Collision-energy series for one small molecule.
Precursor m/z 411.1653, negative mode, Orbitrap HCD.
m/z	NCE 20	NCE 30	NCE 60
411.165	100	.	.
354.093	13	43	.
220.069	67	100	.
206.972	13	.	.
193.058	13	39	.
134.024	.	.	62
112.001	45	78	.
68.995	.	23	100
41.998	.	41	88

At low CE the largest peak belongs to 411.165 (C19H22F3N4O3-); by high CE, 68.995 (CF3-) is largest.
- What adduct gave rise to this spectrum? [M-H]-
- Annotate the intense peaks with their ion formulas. 134.024 C7H4NO2-, 68.995 CF3-, 41.998 CNO-
- What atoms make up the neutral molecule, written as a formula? C19H23F3N4O3
- Suggested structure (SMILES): CCCCOc1ccc(NC(=O)N2CCC(c3nnc(C(F)(F)F)o3)CC2)cc1
